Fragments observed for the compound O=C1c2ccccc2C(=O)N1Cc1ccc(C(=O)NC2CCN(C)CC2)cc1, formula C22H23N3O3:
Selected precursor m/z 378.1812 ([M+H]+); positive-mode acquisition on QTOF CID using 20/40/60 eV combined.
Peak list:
378.1835:100[C22H24N3O3+] 264.0668:64[C16H10NO3+] 130.0297:20[C8H4NO+] 236.0716:16[C15H10NO2+] 98.0970:14[C6H12N+] 133.0293:3[C8H5O2+] 102.0342:2[C7H4N+]
